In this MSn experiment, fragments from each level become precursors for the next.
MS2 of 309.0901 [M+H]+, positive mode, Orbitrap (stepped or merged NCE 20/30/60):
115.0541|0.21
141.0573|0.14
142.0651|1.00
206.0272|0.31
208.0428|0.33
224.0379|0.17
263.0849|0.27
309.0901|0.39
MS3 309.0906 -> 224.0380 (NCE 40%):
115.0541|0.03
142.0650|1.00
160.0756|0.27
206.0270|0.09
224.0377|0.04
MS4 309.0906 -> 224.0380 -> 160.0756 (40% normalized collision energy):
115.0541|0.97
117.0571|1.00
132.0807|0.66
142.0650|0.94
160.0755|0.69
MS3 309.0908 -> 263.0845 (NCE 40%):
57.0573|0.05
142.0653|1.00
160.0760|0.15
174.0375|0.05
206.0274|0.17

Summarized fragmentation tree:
C14H17N2O4S+ -(CH2O2)-> C13H15N2O2S+
Identify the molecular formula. C14H16N2O4S. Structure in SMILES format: c1(C)cc(S(=O)(=O)N(C)C(C)C(=O)O)c2ncccc2c1.
